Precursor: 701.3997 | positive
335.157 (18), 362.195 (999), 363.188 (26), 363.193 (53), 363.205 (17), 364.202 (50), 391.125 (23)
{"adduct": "[2M+Na]+", "neutral_mass": "339.2059", "formula": "C19H25N5O", "instrument": "Bruker timsTOF Pro 2", "collision_energy": "60 eV", "ccs": "261.1"}
